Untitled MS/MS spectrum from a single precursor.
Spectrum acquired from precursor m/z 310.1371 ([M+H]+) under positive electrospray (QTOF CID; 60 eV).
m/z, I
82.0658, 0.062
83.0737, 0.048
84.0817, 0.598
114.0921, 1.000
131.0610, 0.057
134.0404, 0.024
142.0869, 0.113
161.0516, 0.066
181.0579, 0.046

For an [M+H]+ ion, the uncharged species has mass 310.1371 - 1.0073 = 309.1298 Da.
31 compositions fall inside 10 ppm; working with C15H17F2N3O2 (+3.0 ppm; RDBE 8).
Product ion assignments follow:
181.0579 C9H7F2N2+, loss of C6H11NO2
142.0869 C7H12NO2+, loss of C8H6F2N2
114.0921 C6H12NO+, loss of C9H6F2N2O
84.0817 C5H10N+, loss of C10H8F2N2O2
83.0737 C5H9N+, loss of C10H9F2N2O2
82.0658 C5H8N+, loss of C10H10F2N2O2
Fragmentation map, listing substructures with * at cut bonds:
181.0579 *Cc1nc2ccccc2n1C(F)F
142.0869 *CN1CCCC1C(=O)OC
114.0921 *CN1CCCC1C(*)=O
84.0817 *CN1CCCC1*
Structure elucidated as COC(=O)C1CCCN1Cc1nc2ccccc2n1C(F)F; its formula is C15H17F2N3O2.
